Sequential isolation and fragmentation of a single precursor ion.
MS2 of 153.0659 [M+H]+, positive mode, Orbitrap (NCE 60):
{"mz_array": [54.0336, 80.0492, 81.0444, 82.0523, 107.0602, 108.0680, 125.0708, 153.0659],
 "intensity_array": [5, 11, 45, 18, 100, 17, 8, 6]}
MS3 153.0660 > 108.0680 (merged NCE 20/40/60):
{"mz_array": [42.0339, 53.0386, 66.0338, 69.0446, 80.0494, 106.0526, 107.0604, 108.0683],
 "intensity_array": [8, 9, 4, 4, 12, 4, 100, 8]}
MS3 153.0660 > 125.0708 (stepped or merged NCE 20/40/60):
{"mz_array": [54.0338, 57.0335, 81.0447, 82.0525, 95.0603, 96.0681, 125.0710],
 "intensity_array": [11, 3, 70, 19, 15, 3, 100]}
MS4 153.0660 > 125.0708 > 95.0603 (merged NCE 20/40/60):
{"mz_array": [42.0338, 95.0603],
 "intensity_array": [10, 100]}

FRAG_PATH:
C7H9N2O2+ -(CHO2)-> C6H8N2+
C7H9N2O2+ -(CO)-> C6H9N2O+ -(CH2O)-> C5H7N2+
Assigned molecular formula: C7H8N2O2. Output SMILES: O=C(O)C1CCc2nccn21.
